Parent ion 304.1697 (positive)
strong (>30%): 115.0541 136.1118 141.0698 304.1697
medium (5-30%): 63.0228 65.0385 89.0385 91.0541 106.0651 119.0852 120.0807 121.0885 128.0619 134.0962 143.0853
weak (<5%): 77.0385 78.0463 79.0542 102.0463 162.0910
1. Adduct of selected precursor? [M+H]+
2. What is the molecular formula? C21H21NO
3. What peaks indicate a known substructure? 91.0541 = benzyl/tropylium, 77.0385 = phenyl
4. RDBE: 12
5. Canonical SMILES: Cc1cc(C)c(NC(=O)Cc2cccc3ccccc23)c(C)c1
6. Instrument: Orbitrap ID-X, MSn scans merged into one pseudo-MS2
7. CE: merged NCE 20/40/45/60
